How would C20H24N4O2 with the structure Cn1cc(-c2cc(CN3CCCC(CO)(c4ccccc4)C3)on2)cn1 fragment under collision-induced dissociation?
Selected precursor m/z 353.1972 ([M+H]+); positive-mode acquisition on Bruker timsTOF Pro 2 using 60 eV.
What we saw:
strong (>30%): 91.055 [C7H7+] 108.056 [C5H6N3+] 128.063 [C10H8+] 134.072 [C7H8N3+]
medium (5-30%): 105.070 [C8H9+] 115.055 [C9H7+] 129.070 [C10H9+] 186.129 [C13H16N+]
